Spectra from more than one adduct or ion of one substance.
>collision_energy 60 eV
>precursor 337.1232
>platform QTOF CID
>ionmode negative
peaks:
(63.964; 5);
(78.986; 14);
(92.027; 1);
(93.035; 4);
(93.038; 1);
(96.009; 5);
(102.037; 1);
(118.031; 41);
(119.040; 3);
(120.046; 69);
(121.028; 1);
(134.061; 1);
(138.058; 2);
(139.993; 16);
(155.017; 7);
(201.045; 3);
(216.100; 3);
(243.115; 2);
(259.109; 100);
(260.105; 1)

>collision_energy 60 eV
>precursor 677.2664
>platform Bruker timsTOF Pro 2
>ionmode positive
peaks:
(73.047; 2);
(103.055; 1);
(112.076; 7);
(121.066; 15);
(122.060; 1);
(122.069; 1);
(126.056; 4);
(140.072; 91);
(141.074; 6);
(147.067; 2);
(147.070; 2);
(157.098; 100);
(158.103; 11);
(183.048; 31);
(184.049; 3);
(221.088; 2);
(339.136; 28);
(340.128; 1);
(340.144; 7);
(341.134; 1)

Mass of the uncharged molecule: 338.1305 from 337.1232 as [M-H]-, 338.1296 from 677.2664 as [2M+H]+.
1. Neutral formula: C16H22N2O4S
2. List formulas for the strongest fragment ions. from the [M-H]- precursor, 155.017 C7H7O2S-, 139.993 C6H4O2S-, 120.046 C7H6NO-, 78.986 CH3O2S-, 63.964 O2S-
3. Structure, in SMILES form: CC(NC(=O)C1CCN(C)C(=O)C1)c1ccc(S(C)(=O)=O)cc1
